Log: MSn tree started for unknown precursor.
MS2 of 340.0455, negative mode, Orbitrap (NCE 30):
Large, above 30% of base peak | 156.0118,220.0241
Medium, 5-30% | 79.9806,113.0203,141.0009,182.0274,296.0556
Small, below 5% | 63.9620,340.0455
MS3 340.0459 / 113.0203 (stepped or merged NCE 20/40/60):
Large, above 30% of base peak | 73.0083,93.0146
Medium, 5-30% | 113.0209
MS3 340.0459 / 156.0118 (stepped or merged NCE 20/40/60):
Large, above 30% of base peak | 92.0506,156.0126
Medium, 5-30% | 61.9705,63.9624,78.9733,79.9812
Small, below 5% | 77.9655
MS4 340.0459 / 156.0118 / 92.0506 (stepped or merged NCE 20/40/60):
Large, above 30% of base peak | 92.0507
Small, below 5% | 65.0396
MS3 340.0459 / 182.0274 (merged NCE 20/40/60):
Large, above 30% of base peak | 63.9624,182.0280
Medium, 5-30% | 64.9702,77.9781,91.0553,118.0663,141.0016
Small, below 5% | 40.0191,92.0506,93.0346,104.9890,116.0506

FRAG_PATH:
C15H12F2NO4S-, minus C9H9NO4S gives C6H3F2-
1. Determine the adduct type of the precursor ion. [M-H]-
2. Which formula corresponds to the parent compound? C15H13F2NO4S
3. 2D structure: CC(NS(=O)(=O)c1cccc(C(=O)O)c1)c1cc(F)ccc1F
4. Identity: 3-{[1-(2,5-difluorophenyl)ethyl]sulfamoyl}benzoic acid
